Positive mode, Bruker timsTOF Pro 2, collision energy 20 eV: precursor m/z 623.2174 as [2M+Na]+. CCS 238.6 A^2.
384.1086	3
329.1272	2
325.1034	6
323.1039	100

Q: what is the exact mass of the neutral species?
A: 300.1144
Q: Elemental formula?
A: C13H20N2O4S
